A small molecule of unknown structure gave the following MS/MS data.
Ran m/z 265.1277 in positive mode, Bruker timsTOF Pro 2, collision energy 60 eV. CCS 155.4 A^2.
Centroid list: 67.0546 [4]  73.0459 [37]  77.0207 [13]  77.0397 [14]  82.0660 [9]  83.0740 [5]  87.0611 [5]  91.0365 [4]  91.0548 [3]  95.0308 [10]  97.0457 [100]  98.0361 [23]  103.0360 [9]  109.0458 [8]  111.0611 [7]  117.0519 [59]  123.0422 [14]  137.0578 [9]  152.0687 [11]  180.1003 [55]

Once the [M+H]+ adduct is accounted for, M = 265.1277 - 1.0073 = 264.1204 Da.
A 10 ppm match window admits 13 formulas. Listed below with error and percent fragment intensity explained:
C12H19ClF2N2 -0.2 ppm, 63%
C10H15F3N4O +2.4 ppm, 100%
C12H21FO3S +3.3 ppm, 61%
C10H18F2N4S -6.1 ppm, 72%
C13H14F2N4 +6.7 ppm, 72%
The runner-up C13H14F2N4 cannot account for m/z 180.1003, which C10H15F3N4O explains as C8H13F3N+.
C10H15F3N4O explains the most fragment signal, so it is taken as the formula (+2.4 ppm, 4 rings plus double bonds).
Explaining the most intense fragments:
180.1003 C8H13F3N+, loss of C2H3N3O
152.0687 C6H9F3N+, loss of C4H7N3O
123.0422 C5H6F3+, loss of C5H10N4O
117.0519 C6H7F2+, loss of C4H9FN4O
103.0360 C5H5F2+, loss of C5H11FN4O
98.0361 C3H4N3O+, loss of C7H12F3N
82.0660 C5H8N+, loss of C5H8F3N3O
77.0207 C3H3F2+, loss of C7H13FN4O
73.0459 C4H6F+, loss of C6H10F2N4O
For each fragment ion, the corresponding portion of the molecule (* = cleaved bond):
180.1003 *CN1CCCC(CC(F)(F)F)C1
98.0361 *Cc1nc(=O)[nH][nH]1
82.0660 *C1CCCN(*)C1
Assigned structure C1C(CC(F)(F)F)CCCN1Cc1nc(=O)[nH][nH]1; molecular formula C10H15F3N4O.
